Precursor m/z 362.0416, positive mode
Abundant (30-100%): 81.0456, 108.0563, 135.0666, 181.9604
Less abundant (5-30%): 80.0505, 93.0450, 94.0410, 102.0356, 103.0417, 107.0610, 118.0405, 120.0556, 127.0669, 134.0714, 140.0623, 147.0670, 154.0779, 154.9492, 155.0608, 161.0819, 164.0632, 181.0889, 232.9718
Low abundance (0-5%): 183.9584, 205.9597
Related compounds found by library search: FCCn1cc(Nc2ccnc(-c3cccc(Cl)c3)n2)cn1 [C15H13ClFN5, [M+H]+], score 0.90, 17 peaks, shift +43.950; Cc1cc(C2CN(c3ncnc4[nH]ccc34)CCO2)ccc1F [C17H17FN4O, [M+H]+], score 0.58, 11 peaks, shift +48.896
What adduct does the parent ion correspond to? [M+H]+
So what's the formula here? C15H13BrFN5
Which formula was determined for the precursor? C15H14BrFN5+
What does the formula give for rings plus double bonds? 11
Any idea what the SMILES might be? FCCn1cc(Nc2ccnc(-c3ccc(Br)cc3)n2)cn1
Instrument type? Bruker timsTOF Pro 2
Which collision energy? 60 eV
CCS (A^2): 178.3
